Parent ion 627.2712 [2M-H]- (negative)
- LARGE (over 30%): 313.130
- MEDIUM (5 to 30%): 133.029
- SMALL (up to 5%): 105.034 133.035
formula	C16H18N4O3
fragments	313.130 C16H17N4O3-; 133.029 C8H5O2-
smiles	CN(C)CCn1ccc(NC(=O)c2coc3cc(O)ccc23)n1
name	N-{1-[2-(dimethylamino)ethyl]-1H-pyrazol-3-yl}-6-hydroxy-1-benzofuran-3-carboxamide
instrument	Bruker timsTOF Pro 2
collision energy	stepped 20/40/60 eV
